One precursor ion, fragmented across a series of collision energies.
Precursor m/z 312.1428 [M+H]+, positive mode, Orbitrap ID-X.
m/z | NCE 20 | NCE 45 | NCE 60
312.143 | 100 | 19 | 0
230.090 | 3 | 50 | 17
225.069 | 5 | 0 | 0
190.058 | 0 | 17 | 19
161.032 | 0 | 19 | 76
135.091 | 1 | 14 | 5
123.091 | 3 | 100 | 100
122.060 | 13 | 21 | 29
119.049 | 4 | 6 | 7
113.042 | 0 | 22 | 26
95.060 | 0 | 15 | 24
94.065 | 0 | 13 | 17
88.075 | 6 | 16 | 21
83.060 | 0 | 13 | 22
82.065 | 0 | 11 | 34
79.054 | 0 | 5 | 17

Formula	C14H16F3N5
Smiles	Cc1nc(N2CC(Cn3ccnc3C)C2)cc(C(F)(F)F)n1
